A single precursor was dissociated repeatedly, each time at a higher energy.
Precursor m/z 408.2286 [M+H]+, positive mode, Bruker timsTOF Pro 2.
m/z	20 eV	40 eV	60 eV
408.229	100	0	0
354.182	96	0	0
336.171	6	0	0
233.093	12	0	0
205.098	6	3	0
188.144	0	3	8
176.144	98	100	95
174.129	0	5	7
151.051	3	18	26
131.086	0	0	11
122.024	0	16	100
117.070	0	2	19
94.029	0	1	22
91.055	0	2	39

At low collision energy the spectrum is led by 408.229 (C24H30N3O3+); at high energy, 122.024 (C6H4NO2+) takes over.
Q: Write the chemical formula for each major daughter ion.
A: 354.182 C20H24N3O3+; 233.093 C12H13N2O3+; 176.144 C12H18N+; 151.051 C7H7N2O2+; 131.086 C10H11+; 122.024 C6H4NO2+; 117.070 C9H9+; 94.029 C5H4NO+
Q: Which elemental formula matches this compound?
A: C24H29N3O3
Q: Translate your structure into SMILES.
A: O=C(NCC(=O)N1CCC(Cc2ccccc2)CC1)c1ccnc(OC2CCC2)c1
